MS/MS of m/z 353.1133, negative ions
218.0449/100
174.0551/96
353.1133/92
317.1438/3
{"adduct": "[M-H]-", "formula": "C19H18N2O5", "fragments": "218.0449 C11H8NO4-, 174.0551 C10H8NO2-", "smiles": "COc1cccc(N2CC(C(=O)Nc3cccc(C(=O)O)c3)CC2=O)c1", "instrument": "Orbitrap ID-X", "collision_energy": "NCE 20%"}
